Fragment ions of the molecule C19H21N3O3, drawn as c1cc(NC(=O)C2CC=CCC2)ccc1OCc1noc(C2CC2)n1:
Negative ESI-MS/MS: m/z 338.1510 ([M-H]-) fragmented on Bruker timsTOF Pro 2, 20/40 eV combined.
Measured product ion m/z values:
134.025:223[C7H4NO2-] 158.035:334[C8H4N3O-] 171.085:79 215.095:999[C13H13NO2-] 308.137:38[C18H18N3O2-]
Ion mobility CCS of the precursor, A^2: 189.7
